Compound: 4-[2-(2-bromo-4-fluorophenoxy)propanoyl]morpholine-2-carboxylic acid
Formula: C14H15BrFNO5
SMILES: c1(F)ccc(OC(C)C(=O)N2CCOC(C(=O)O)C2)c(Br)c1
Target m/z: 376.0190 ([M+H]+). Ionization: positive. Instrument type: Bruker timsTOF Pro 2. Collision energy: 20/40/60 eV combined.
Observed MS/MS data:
strong (>30%): 376.020 216.966 187.084 158.082 138.048 86.061
medium (5-30%): 330.015 186.077 142.087 141.079 140.071 132.067 131.059 130.050 112.077 109.045
CCS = 169.6
